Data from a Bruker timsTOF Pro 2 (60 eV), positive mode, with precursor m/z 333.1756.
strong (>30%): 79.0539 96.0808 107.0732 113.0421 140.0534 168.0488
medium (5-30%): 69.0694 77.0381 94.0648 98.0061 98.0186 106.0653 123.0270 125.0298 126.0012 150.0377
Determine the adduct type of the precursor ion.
[M+H]+
Q: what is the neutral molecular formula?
C17H24N4OS
Structure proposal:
c1(C2CCCN(C(=O)c3scnc3C(C)(C)C)C2)nccn1C
